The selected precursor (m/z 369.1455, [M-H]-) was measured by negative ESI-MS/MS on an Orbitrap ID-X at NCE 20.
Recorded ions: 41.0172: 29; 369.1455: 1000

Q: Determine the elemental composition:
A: C20H22N2O5
